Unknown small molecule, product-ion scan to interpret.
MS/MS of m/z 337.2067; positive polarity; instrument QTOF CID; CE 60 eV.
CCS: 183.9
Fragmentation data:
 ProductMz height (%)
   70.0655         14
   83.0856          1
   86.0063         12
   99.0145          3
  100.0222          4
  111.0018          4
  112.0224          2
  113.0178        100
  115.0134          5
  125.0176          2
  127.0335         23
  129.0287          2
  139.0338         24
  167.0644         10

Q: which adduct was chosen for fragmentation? [M+H]+. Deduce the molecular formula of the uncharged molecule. C17H28N4OS. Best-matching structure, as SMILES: O=C(CCNC1CCN(c2nccs2)CC1)NC1CCCCC1.
